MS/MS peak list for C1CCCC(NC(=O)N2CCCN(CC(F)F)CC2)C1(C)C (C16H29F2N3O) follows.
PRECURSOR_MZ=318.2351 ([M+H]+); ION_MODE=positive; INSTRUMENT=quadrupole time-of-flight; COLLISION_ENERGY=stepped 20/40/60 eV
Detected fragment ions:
165.1207, 999 C7H15F2N2+ / 122.0783, 107 C5H10F2N+ / 137.0894, 61 C5H11F2N2+ / 108.0628, 58 C4H8F2N+ / 318.2357, 51 C16H30F2N3O+ / 94.0473, 33 C3H6F2N+ / 163.0686, 31 C6H9F2N2O+
